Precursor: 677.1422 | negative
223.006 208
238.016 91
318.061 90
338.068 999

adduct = [2M-H]-
formula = C13H16F3NO4S
instrument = Bruker timsTOF Pro 2
collision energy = 40 eV
ccs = 233.3
